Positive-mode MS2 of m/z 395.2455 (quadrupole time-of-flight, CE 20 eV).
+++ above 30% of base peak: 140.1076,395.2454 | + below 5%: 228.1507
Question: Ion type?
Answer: [M+H]+
Question: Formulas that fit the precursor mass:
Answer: C17H36Cl2N6 (+0.9 ppm), C15H35ClN8S (-3.0 ppm), C23H30N4O2 (+3.4 ppm), C15H29F3N8O (-8.7 ppm); 46 CHNOPSFCl formulas within 10 ppm
Question: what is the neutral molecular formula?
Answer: C23H30N4O2
Question: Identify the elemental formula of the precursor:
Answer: C23H31N4O2+
Question: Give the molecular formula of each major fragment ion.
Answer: 228.1507 C14H18N3+; 140.1076 C8H14NO+
Question: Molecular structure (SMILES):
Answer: O=C(N1CCc2c(ncn2CCc2ccccc2)C1)C1(N2CCOCC2)CCC1
